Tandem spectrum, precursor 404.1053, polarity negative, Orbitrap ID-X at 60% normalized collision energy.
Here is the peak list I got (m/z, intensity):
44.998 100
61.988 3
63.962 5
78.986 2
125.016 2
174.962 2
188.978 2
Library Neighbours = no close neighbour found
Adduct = [M+HCOO]-
Formula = C15H22ClN3O3S
Fragments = 63.962 O2S-
Rdbe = 6
Smiles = c1cc(Cl)ccc1S(=O)(=O)CCNC(=O)N1CCN(CC)CC1
